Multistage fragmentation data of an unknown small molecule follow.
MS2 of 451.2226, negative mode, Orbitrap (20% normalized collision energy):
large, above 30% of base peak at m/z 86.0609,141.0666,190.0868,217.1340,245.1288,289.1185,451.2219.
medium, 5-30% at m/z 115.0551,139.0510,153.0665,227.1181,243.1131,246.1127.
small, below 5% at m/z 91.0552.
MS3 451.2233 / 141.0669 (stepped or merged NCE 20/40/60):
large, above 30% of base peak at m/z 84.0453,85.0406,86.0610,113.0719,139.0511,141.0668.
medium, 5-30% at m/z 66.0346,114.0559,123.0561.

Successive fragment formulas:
C26H31N2O5-, minus C20H22O3 gives C6H9N2O2-
Ionized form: [M-H]-. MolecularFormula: C26H32N2O5. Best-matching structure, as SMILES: CCOC(=O)C(CCc1ccccc1)NC(C)C(=O)N(CC(=O)O)C1Cc2ccccc2C1. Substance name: Delapril.
